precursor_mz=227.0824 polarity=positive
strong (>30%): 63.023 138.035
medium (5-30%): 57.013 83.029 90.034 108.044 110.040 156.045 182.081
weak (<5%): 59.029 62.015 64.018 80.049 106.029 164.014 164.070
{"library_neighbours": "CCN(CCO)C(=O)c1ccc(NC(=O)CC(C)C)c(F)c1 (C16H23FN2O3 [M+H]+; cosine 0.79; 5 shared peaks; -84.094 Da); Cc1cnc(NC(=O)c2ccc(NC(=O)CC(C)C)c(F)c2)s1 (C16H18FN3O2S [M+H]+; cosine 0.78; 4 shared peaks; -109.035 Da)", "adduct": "[M+H]+", "neutral_mass": "226.0754", "candidate_formulas": "C8H13F3N2S (-0.1 ppm), C7H16Cl2N4 (-0.3 ppm), C6H10N8S (+0.9 ppm), C10H11FN2O3 (-1.1 ppm), C11H15O3P (-3.4 ppm); 8 CHNOPSFCl formulas within 5 ppm", "formula": "C10H11FN2O3", "fragments": "138.035 C7H5FNO+, 110.040 C6H5FN+, 90.034 C6H4N+", "groups": "carboxylic acid; urea; benzene ring; aryl fluoride", "smiles": "O=C(O)c1c(F)cccc1NC(=O)NCC", "instrument": "Orbitrap ID-X, MSn scans merged into one pseudo-MS2", "collision_energy": "merged NCE 20/30/40/60"}
